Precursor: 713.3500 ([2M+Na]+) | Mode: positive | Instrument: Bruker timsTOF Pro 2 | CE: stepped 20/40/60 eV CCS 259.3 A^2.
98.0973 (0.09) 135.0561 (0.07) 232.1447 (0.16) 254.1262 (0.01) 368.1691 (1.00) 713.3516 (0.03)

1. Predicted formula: C17H23N5O3
2. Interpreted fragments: 368.1691 C17H23N5NaO3+, 232.1447 C13H18N3O+, 135.0561 C7H7N2O+, 98.0973 C6H12N+
3. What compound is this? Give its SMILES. COCc1nc(C2CCCCCN2C(=O)c2cc(C3CC3)[nH]n2)no1
4. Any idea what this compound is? 1-(5-cyclopropyl-1H-pyrazole-3-carbonyl)-2-[5-(methoxymethyl)-1,2,4-oxadiazol-3-yl]azepane
